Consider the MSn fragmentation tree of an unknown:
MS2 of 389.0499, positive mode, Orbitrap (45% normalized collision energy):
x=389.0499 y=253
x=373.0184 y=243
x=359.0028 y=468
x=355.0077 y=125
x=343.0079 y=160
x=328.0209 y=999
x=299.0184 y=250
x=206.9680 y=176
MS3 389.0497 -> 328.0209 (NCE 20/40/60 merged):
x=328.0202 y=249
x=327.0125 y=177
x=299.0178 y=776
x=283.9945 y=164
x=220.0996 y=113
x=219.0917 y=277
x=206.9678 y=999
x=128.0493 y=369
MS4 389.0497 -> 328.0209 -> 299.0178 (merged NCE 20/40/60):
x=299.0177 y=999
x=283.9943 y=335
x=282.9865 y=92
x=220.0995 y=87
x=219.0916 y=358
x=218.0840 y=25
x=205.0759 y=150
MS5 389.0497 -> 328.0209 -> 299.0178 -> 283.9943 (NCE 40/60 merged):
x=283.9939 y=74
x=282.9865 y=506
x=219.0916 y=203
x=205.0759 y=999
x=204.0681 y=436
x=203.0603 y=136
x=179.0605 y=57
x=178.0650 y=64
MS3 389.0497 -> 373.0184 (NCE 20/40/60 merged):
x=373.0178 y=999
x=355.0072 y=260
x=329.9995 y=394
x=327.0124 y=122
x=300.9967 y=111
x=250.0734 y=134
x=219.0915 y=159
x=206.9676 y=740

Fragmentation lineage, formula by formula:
C18H18BrN2O3+ -(C2H5O2)-> C16H13BrN2O+ -(CHO)-> C15H12BrN2+ -(CH3)-> C14H9BrN2+
C18H18BrN2O3+ -(CH4)-> C17H14BrN2O3+
Adduct: [M+H]+
Formula: C18H17BrN2O3
Smiles: n1ccc(Nc2cc(OC)c(OC)c(OC)c2)c2cc(Br)ccc12
Name: SGC-GAK-1
